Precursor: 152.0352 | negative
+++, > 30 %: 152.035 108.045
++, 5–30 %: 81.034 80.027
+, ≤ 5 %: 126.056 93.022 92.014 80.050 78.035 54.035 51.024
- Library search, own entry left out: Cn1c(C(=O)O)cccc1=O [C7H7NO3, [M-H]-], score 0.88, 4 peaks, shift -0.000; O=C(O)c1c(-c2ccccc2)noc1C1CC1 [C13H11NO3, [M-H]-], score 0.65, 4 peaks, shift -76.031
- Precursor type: [M-H]-
- Neutral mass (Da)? 153.0426
- What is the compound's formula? C7H7NO3
- Which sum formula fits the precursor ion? C7H6NO3-
- Give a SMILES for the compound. c1cc(=O)n(C)cc1C(=O)O
- Instrument: Orbitrap ID-X, MSn scans merged into one pseudo-MS2
- Energy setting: stepped or merged NCE 15/20/40/60
